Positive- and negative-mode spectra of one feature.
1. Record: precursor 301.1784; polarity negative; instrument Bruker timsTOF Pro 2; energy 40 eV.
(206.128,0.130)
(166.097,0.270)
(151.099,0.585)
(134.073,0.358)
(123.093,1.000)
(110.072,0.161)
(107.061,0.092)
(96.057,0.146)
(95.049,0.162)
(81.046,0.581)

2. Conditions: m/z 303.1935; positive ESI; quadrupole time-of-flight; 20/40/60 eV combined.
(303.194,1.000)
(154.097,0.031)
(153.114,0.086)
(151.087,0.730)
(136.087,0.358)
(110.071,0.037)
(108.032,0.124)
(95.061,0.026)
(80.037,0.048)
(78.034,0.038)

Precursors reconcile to 302.1857 from 301.1784 as [M-H]-; 302.1862 from 303.1935 as [M+H]+.
1. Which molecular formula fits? C15H22N6O
2. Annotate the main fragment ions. from the [M+H]+ precursor, 153.114 C7H13N4+; 151.087 C8H11N2O+; 136.087 C7H10N3+; 80.037 C4H4N2+; 78.034 C5H4N+
3. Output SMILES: Cc1nnc2n1CC(NC(=O)c1cc(CC(C)C)n[nH]1)CC2
